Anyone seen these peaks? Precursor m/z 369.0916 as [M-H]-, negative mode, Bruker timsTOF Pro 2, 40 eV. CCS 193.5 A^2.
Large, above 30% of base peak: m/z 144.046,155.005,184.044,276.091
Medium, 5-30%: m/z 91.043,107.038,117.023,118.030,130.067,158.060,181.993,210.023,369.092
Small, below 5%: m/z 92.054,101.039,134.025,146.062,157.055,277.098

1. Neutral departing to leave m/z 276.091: C2H5O2S
2. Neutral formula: C19H18N2O4S
3. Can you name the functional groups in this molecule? amide, lactam, benzene ring
4. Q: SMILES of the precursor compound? C=C1c2ccccc2C(=O)N1CC(=O)Nc1ccc(S(=O)(=O)CC)cc1
